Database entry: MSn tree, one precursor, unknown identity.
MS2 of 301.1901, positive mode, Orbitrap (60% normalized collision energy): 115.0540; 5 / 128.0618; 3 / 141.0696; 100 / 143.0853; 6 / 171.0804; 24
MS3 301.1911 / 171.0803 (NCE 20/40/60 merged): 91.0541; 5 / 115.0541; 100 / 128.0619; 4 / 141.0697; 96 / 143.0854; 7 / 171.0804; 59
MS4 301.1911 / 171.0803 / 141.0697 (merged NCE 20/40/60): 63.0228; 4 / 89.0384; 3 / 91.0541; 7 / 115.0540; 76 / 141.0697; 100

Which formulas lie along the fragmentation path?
C18H25N2O2+, minus C6H14N2O gives C12H11O+, minus CH2O gives C11H9+
adduct	[M+H]+
formula	C18H24N2O2
smiles	COc1ccc2ccccc2c1CNCCN1CCOCC1
